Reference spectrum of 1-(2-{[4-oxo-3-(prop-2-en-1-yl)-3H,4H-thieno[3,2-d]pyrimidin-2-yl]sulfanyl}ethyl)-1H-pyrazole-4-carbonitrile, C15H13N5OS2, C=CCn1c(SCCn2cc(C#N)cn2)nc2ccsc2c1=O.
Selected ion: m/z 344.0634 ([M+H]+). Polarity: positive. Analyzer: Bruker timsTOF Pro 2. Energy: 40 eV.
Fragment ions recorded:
major: 152.0176,167.9580,211.0003 | moderate: 120.0566,150.9973,164.0180,191.0281,192.0441,208.9845,209.9924,212.9968,251.0315 | minor: 94.0410,124.0216,136.0224,138.0025,148.0221,184.9840,222.9998
